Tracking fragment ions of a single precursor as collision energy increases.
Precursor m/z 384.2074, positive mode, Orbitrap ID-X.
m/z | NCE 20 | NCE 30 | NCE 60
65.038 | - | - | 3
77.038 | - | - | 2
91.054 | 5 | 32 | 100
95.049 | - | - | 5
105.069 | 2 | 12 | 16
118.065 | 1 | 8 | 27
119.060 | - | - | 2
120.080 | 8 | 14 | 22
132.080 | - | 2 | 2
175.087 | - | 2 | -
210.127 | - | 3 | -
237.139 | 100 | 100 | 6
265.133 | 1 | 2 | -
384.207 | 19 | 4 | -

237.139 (C16H17N2+) rules the low-energy spectrum, and 91.054 (C7H7+) rules the high-energy one.
Adduct	[M+H]+
Formula	C25H25N3O
Smiles	c1ccc(CN2CC(=O)N(N=C(C)c3ccccc3)C2c2ccc(C)cc2)cc1
